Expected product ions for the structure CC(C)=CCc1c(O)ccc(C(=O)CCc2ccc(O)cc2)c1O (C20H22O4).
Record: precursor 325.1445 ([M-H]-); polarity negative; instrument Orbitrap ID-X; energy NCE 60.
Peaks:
93.034 16 (C6H5O-)
107.050 6 (C7H7O-)
109.066 7 (C7H9O-)
119.050 4 (C8H7O-)
121.029 8 (C7H5O2-)
122.037 17 (C7H6O2-)
135.045 12 (C8H7O2-)
136.053 41 (C8H8O2-)
149.024 5 (C8H5O3-)
150.032 7 (C8H6O3-)
159.081 9 (C11H11O-)
161.024 5 (C9H5O3-)
163.040 39 (C9H7O3-)
164.048 100 (C9H8O3-)
175.040 60 (C10H7O3-)
175.112 6 (C12H15O-)
176.047 5 (C10H8O3-)
177.092 18 (C11H13O2-)
203.071 8 (C12H11O3-)
219.102 30 (C13H15O3-)
